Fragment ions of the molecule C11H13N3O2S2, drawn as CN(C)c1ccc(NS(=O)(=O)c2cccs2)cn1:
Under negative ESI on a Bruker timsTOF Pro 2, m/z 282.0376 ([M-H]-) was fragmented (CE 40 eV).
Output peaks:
• 82.996[95]
• 83.995[7]
• 146.957[100]
• 266.003[8]
• 267.016[25]
CCS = 163.4
